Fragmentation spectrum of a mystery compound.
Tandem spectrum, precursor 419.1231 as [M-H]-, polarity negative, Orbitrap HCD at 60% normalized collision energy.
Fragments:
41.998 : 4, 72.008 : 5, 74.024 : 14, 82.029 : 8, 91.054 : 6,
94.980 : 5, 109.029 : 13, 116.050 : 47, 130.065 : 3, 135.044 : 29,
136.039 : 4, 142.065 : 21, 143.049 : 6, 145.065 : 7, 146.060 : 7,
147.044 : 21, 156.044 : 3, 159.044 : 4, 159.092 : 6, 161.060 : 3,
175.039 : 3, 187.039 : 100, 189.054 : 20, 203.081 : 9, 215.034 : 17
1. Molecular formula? C23H20N2O6
2. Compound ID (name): EiM07-20340
3. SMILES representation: C(Cc1c[nH]c2ccccc12)(NC(=O)Cc1c(C)c2ccc(O)cc2oc1=O)C(=O)O
